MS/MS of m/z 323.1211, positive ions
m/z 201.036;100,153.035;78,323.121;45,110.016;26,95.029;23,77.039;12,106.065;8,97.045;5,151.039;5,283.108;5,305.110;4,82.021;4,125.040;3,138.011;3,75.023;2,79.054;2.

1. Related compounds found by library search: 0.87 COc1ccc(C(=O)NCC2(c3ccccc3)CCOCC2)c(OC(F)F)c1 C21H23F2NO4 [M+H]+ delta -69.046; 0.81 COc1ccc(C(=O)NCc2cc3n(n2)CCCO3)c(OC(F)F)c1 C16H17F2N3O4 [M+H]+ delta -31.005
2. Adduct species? [M+H]+
3. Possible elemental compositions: C19H18N2OS (-0.5 ppm), C16H16F2N2O3 (+2.9 ppm), C12H15FN8S (+4.3 ppm), C11H17ClF2N6O (+5.5 ppm), C9H19FN8S2 (-6.2 ppm); 61 CHNOPSFCl formulas within 10 ppm
4. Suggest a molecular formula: C16H16F2N2O3
5. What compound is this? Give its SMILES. COc1ccc(C(=O)NCc2cccc(C)n2)c(OC(F)F)c1
6. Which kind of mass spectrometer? Bruker timsTOF Pro 2
7. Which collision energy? 20/40/60 eV combined
8. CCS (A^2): 171.7
